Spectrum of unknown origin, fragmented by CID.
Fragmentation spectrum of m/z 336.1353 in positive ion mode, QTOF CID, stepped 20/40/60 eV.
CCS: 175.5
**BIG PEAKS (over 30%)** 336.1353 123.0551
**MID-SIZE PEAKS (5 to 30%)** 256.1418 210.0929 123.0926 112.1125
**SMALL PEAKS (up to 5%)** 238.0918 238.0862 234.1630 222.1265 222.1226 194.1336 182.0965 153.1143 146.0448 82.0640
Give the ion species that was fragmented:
[M+Na]+
What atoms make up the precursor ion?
C14H23N3NaO3S+
Loss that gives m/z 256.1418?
CH4O2S
Elemental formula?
C14H23N3O3S
Anyone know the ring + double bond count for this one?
5
What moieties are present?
amide; pyrazole
SMILES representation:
CCc1cc(C(=O)N(C)C2CCCCC2S(C)(=O)=O)[nH]n1
